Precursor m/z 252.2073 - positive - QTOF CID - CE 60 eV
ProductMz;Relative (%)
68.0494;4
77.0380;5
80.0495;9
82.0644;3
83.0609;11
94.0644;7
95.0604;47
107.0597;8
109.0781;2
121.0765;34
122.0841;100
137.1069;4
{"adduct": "[M+H]+", "fragments": "122.0841 C7H10N2+; 121.0765 C7H9N2+; 83.0609 C4H7N2+", "formula": "C14H25N3O", "rdbe": "4", "smiles": "CC(C)(C)c1n[nH]cc1CN1CCCOC(C)C1"}
